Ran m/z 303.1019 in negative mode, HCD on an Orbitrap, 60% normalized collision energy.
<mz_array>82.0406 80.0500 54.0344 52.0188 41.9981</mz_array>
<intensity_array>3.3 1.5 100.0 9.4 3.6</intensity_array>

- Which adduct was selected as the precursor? [M-H]-
- MolecularFormula: C15H17ClN4O
- Putative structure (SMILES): Cn1nncc1C(=O)NC(c1ccc(Cl)cc1)C1CCC1
